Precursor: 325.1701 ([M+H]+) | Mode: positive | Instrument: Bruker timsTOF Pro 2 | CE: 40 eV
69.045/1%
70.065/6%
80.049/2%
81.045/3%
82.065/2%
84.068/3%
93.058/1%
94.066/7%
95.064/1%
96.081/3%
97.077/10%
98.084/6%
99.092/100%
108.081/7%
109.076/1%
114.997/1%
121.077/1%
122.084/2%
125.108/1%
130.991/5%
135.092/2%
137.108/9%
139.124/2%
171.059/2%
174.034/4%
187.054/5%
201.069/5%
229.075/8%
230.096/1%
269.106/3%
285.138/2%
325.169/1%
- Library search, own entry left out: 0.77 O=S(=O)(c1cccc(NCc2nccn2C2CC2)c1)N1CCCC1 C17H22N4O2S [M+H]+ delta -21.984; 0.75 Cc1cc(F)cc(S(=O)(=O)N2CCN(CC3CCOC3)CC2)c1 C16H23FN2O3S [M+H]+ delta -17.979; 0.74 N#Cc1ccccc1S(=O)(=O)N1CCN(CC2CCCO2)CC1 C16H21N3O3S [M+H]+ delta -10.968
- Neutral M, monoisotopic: 324.1620
- Formulas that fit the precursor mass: C15H24N4O2S (+2.5 ppm), C12H22F2N4O4 (+5.9 ppm), C12H26Cl2N6 (+9.9 ppm); 32 CHNOPSFCl formulas within 10 ppm
- Identify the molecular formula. C15H24N4O2S
- Give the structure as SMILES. C#CCCN1CCN(S(=O)(=O)c2cn(C(C)CC)cn2)CC1
- Molecule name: 1-(but-3-yn-1-yl)-4-{[1-(butan-2-yl)-1H-imidazol-4-yl]sulfonyl}piperazine
